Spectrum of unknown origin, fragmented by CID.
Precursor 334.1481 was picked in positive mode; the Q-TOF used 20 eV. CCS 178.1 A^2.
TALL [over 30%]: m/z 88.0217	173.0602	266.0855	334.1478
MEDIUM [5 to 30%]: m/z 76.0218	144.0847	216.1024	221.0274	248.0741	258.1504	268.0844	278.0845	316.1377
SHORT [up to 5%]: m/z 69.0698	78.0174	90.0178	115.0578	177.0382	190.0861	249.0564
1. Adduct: [M+H]+
2. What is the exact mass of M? 333.1399
3. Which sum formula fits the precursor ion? C18H24NO3S+
4. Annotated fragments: 316.1377 C18H22NO2S+, 266.0855 C13H16NO3S+, 258.1504 C16H20NO2+, 216.1024 C13H14NO2+, 173.0602 C11H9O2+, 144.0847 C7H14NS+, 88.0217 C3H6NS+, 76.0218 C2H6NS+
5. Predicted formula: C18H23NO3S
6. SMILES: CCc1ccc2occ(C(=O)N3CCS(=O)C(C)(C)CC3)c2c1
